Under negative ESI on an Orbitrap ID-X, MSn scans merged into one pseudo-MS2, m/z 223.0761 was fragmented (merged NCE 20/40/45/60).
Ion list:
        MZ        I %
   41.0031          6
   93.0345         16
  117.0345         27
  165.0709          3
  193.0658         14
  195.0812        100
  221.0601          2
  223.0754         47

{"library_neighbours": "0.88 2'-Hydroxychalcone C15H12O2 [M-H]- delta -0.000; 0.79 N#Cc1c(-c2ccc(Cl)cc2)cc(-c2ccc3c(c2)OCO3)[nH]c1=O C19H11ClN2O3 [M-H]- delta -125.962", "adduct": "[M-H]-", "formula": "C15H12O2", "fragments": "195.0812 C14H11O-; 117.0345 C8H5O-; 93.0345 C6H5O-", "neutral_losses": "CO (carbon monoxide) to 195.0812", "smiles": "O=C(C=Cc1ccccc1O)c1ccccc1", "name": "2-Hydroxychalcone"}
